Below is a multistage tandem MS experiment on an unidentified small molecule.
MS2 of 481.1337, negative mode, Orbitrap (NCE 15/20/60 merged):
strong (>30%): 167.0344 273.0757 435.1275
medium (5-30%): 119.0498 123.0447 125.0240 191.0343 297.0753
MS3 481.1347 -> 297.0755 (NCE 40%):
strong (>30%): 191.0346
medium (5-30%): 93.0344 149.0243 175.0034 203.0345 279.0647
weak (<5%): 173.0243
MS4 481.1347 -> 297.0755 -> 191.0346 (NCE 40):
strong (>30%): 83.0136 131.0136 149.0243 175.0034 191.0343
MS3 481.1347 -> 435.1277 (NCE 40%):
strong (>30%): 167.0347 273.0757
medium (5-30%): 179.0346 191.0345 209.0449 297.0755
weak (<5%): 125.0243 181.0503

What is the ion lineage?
C22H25O12- -(C5H12O7)-> C17H13O5- -(C7H6O)-> C10H7O4-
C22H25O12- -(CH2O2)-> C21H23O10-
Question: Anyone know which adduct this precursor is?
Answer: [M+HCOO]-
Question: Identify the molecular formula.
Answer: C21H24O10
Question: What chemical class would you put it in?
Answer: Flavonoids / Flavonoid glycosides
Question: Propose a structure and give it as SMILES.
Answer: O=C(CCc1ccc(O)cc1)c1c(O)cc(OC2OC(CO)C(O)C(O)C2O)cc1O
Question: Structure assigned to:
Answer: Trilobatin
Question: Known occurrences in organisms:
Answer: Lithocarpus polystachyus, Lithocarpus litseifolius, Lithocarpus pachyphyllus, Balanophora tobiracola and 1 more
